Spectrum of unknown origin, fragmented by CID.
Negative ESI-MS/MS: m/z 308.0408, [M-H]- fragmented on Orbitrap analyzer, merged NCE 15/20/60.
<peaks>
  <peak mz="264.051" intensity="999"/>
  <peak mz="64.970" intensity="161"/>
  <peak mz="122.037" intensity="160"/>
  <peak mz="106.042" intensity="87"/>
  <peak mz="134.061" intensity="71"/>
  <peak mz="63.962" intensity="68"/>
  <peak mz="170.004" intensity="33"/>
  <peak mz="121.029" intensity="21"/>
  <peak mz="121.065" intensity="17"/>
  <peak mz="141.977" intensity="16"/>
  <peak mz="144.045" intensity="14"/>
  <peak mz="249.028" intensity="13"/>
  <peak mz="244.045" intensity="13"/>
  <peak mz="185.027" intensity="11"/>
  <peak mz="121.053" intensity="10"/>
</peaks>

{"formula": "C11H13F2NO5S", "smiles": "COc1ccc(S(=O)(=O)NCC(F)F)c(CC(=O)O)c1"}
